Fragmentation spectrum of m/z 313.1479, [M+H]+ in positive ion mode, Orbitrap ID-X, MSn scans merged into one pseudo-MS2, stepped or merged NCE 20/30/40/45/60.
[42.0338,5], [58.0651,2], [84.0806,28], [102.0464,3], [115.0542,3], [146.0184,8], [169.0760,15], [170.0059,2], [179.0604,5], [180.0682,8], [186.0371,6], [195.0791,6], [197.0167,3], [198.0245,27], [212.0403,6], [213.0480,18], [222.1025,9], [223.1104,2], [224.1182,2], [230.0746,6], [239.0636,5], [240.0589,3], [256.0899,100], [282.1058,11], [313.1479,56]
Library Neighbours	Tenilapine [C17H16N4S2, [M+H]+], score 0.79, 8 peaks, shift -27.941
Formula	C17H20N4S
Fragments	256.0899 C14H14N3S+, 198.0245 C11H6N2S+, 84.0806 C5H10N+
Class	Benzodiazepines
Smiles	Cc1cc2c(s1)Nc1ccccc1N=C2N1CCN(C)CC1
Name	olanzapine
